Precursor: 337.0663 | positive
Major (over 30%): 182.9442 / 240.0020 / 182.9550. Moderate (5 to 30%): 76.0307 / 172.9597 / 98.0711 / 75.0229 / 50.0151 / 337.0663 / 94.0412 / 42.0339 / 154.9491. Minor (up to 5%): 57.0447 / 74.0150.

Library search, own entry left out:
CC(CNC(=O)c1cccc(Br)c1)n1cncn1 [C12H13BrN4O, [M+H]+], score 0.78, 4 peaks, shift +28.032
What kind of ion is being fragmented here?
[M+H]+
Which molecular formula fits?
C14H17BrN4O
Identify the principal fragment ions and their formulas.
240.0020 C10H11BrNO+, 182.9442 C7H4BrO+, 98.0711 C4H8N3+, 76.0307 C6H4+, 75.0229 C6H3+
Equivalents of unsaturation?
8
Give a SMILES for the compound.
Cc1nc(C)n(C(C)CNC(=O)c2cccc(Br)c2)n1
What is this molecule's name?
3-Bromo-N-[2-(3,5-dimethyl-[1,2,4]triazol-1-yl)-propyl]-benzamide
Instrument:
Orbitrap ID-X, MSn scans merged into one pseudo-MS2
Energy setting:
NCE 20/30/40/60 merged
